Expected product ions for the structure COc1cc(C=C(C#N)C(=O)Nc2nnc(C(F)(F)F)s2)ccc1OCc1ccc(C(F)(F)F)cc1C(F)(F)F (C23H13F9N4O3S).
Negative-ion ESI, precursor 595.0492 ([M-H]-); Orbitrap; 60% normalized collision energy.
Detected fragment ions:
57.975:451 65.998:665 130.029:236 138.971:999 144.045:523 158.025:229 166.977:907 172.040:580 184.028:143 225.018:127 226.026:248 239.021:83 259.018:131 292.019:90 325.001:88 352.996:92
